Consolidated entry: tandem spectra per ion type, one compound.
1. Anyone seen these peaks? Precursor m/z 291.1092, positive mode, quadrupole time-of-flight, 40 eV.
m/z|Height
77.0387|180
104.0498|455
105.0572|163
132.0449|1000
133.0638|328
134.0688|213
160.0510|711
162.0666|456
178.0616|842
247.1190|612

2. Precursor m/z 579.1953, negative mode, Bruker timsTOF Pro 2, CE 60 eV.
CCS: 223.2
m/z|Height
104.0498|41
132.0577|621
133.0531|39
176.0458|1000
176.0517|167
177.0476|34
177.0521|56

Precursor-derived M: 290.1019 from 291.1092 as [M+H]+, 290.1013 from 579.1953 as [2M-H]-.
Question: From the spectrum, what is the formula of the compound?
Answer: C13H14N4O4
Question: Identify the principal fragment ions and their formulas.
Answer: from the [M+H]+ precursor, 247.1190 C12H15N4O2+; 162.0666 C8H8N3O+; 160.0510 C8H6N3O+; 77.0387 C6H5+
Question: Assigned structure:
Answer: Cn1nnc2cc(C(=O)N3CCOCC3C(=O)O)ccc21
